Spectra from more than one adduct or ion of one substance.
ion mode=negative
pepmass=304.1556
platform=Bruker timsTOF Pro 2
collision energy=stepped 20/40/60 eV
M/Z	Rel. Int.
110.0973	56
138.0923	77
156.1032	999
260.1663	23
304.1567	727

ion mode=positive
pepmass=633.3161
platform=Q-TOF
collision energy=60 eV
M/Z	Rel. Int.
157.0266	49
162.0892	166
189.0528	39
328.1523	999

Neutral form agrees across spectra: 305.1629 from 304.1556 as [M-H]-, 305.1634 from 633.3161 as [2M+Na]+.
What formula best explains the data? C17H23NO4
What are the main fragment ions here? from the [M-H]- precursor, 156.1032 C8H14NO2-, 138.0923 C8H12NO-, 110.0973 C7H12N-
Report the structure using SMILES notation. COC(C(=O)N1CCCCC1CCC(=O)O)c1ccccc1
Which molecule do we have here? 3-{1-[(2R)-2-methoxy-2-phenylacetyl]piperidin-2-yl}propanoic acid
